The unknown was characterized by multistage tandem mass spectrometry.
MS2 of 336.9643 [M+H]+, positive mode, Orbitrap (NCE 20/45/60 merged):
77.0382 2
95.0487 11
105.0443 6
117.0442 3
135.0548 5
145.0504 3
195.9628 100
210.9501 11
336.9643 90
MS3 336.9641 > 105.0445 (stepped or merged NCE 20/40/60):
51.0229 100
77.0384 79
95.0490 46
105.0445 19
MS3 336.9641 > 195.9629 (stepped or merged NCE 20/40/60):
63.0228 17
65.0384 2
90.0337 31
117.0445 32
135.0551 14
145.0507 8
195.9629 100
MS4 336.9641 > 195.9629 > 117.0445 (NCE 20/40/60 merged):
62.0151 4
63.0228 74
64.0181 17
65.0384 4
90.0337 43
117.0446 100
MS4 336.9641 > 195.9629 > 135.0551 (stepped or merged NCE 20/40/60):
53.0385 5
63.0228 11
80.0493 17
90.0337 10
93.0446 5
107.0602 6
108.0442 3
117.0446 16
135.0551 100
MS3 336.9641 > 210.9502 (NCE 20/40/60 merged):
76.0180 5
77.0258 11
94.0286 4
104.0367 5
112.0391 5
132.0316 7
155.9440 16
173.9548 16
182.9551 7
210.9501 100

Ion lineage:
C13H10BrN2O2S+ -(C6H5O2S)-> C7H5BrN2+ -(Br)-> C7H5N2+
1. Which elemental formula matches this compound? C13H9BrN2O2S
2. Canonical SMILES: O=S(=O)(c1ccccc1)n1ccc2cc(Br)cnc21
